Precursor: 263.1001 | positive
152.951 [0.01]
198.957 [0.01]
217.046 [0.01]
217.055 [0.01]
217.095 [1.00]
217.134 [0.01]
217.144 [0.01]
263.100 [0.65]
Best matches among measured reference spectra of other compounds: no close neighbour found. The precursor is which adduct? [M+H]+. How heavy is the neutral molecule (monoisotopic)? 262.0929. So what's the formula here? C11H13F3N2O2. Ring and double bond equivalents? 5. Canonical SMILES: FC(F)(F)c1nn(C(CC)C(=O)O)c2c1CCC2. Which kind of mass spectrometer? Orbitrap ID-X. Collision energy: NCE 20.
